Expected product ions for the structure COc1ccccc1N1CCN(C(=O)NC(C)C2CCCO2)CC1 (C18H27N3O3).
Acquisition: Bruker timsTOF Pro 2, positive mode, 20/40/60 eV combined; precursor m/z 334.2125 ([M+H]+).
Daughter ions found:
118.0657 6
120.0450 18
121.0531 8
134.0604 5
136.0762 3
148.0750 3
150.0920 24
190.1103 3
191.1179 3
193.1341 100
219.1134 7
334.2125 3
